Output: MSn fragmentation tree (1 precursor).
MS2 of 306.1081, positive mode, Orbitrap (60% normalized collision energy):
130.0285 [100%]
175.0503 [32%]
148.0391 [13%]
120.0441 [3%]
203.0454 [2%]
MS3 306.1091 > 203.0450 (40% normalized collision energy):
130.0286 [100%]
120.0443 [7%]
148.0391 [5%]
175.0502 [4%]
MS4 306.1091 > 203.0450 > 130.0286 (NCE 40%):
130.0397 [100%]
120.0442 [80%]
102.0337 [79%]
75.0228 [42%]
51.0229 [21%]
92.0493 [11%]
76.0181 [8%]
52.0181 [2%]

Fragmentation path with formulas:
C14H16N3O5+ -(C4H9NO2)-> C10H7N2O3+ -(C2H3NO2)-> C8H4NO+
What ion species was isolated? [M+H]+. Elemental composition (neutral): C14H15N3O5. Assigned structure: COCCNC(=O)Cn1nc(C(=O)O)c2ccccc2c1=O.
